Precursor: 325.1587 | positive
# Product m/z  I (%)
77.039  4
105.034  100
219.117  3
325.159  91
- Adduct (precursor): [M+H]+
- Give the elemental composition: C16H24N2O3S
- Which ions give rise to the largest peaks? 219.117 C9H19N2O2S+; 105.034 C7H5O+; 77.039 C6H5+
- what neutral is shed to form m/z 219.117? C7H6O
- Predicted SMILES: CCCS(=O)(=O)NCC1CCN(C(=O)c2ccccc2)CC1
- Which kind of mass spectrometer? Bruker timsTOF Pro 2
- Collision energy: 20 eV
- Collision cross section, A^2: 177.9
